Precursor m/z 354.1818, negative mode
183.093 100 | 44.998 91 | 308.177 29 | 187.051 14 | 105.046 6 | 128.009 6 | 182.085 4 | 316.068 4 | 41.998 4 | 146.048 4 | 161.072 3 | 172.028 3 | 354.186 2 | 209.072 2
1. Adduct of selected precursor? [M+HCOO]-
2. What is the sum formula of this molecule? C19H23N3O
3. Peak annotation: 308.177 C19H22N3O-; 183.093 C12H11N2-; 182.085 C12H10N2-; 146.048 C8H6N2O-; 105.046 C6H5N2-; 41.998 CNO-
4. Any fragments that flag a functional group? 41.998 = cyanate
5. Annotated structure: O=C(Nc1ccc(Nc2ccccc2)cc1)NC1CCCCC1
6. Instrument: Orbitrap ID-X, MSn scans merged into one pseudo-MS2
7. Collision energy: merged NCE 15/20/40/60
